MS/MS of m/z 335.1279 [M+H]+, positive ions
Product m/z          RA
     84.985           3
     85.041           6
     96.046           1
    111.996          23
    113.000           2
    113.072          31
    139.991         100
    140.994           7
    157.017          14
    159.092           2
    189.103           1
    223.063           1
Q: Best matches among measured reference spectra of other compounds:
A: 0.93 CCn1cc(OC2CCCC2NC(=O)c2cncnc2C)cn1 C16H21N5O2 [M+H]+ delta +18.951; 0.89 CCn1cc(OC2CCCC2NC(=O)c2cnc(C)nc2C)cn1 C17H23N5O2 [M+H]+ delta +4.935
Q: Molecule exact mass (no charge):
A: 334.1197
Q: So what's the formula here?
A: C16H19ClN4O2
Q: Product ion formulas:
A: 139.991 C6H3ClNO+, 113.072 C5H9N2O+, 111.996 C5H3ClN+
Q: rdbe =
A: 9
Q: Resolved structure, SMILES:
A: CCn1cc(OC2CCCC2NC(=O)c2ccncc2Cl)cn1
Q: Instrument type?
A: Bruker timsTOF Pro 2
Q: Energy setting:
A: 40 eV
